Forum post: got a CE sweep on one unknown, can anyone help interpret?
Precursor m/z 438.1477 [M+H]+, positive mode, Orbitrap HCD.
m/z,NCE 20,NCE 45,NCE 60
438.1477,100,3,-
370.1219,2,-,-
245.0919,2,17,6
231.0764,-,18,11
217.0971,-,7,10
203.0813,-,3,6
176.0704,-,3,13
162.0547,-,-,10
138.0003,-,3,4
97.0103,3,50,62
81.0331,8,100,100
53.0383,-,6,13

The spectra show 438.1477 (C23H24N3O4S+) as the strongest signal at low energy, with 81.0331 (C5H5O+) taking its place at high energy.
1. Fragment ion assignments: 245.0919 C13H13N2O3+; 231.0764 C12H11N2O3+; 97.0103 C5H5S+; 81.0331 C5H5O+; 53.0383 C4H5+
2. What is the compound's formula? C23H23N3O4S
3. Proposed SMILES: COc1ccc(OC)c(-c2cc(C(=O)N(Cc3ccsc3)Cc3ccco3)n(C)n2)c1
